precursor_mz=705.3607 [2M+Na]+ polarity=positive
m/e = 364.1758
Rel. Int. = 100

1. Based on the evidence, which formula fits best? C18H23N5O2
2. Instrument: Bruker timsTOF Pro 2
3. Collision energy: stepped 20/40/60 eV
4. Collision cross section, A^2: 271.3
